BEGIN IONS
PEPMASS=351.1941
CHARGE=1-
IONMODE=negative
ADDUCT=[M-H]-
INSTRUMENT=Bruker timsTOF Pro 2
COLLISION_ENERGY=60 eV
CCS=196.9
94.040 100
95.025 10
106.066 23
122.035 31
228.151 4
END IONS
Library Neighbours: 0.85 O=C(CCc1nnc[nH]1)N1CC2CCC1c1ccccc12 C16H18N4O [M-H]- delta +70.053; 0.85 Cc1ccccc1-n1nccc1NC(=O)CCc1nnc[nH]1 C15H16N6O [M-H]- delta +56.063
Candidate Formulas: C11H26ClFN10 (-0.2 ppm), C19H24N6O (+0.6 ppm), C17H33ClO5 (-0.8 ppm); 38 CHNOPSFCl formulas within 10 ppm
Formula: C19H24N6O
Smiles: Cc1cccc(-n2nc(C(C)(C)C)cc2NC(=O)CCc2nnc[nH]2)c1
